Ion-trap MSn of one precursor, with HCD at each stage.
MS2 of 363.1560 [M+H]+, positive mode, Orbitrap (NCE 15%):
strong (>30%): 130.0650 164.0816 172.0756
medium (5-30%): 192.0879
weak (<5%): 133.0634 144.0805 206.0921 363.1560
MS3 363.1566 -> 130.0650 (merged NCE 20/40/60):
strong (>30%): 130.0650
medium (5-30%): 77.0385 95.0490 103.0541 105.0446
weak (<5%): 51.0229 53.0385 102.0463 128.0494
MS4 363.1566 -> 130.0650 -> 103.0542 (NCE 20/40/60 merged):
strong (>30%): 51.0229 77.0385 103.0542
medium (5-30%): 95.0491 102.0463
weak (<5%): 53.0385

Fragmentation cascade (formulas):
C19H19N6O2+ -(C10H11N5O2)-> C9H8N+ -(CHN)-> C8H7+
Empirical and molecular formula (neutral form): C19H18N6O2
Which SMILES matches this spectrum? COc1ccc(NC(=O)CCc2c[nH]c3ccccc23)cc1-n1cnnn1
